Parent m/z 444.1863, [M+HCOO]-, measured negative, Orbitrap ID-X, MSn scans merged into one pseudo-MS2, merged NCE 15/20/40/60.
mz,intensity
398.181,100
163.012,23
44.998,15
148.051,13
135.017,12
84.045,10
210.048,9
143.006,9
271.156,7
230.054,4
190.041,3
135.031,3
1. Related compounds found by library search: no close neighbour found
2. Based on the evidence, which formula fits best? C18H24F3N5O2
3. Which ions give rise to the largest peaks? 398.181 C18H23F3N5O2-, 271.156 C15H19N4O-, 230.054 C9H7F3N3O-, 148.051 C7H6N3O-, 84.045 C4H6NO-
4. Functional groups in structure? lactam, urea, piperidine, pyrazole, trifluoromethyl
5. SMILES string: O=C(Nc1cn(CC(F)(F)F)nc1C1CC1)N1CCC(N2CCCC2=O)CC1
